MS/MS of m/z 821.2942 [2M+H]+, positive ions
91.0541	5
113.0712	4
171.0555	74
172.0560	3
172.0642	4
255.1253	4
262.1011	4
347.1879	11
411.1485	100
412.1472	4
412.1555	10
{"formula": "C21H22N4O3S", "diagnostic_ions": "91.0541 = benzyl/tropylium", "smiles": "C(c1ccccc1)S(=O)(=O)N1CCN(C(=O)c2c[nH]nc2-c2ccccc2)CC1", "instrument": "Bruker timsTOF Pro 2", "collision_energy": "40 eV"}
